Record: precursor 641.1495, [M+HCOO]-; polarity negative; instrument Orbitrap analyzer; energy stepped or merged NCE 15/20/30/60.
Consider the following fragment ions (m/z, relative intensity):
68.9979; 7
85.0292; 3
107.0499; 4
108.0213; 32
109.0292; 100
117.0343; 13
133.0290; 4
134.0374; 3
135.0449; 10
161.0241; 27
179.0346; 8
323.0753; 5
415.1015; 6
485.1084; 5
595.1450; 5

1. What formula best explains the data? C30H28O13
2. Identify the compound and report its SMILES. O=C1C=CC(O)(C=CC(=O)OCC2OC(Oc3ccc(O)cc3)C(O)C(OC(=O)C=CC3(O)C=CC(=O)C=C3)C2O)C=C1
